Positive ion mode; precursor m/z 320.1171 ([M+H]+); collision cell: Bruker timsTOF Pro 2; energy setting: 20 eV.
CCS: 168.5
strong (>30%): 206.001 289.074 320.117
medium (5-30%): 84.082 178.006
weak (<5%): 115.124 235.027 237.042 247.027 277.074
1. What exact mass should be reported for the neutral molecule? 319.1088
2. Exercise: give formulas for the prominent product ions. 289.074 C15H14ClN2O2+; 277.074 C14H14ClN2O2+; 206.001 C10H5ClNO2+; 178.006 C9H5ClNO+; 84.082 C5H10N+
3. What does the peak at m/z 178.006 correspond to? C9H5ClNO+
4. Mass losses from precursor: CH5N (methylamine) to 289.074
5. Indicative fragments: 84.082 = tetrahydropyridinium (piperidine type)
6. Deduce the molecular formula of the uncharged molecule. C16H18ClN3O2
7. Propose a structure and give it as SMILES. CNC1CCN(C(=O)c2conc2-c2ccc(Cl)cc2)CC1
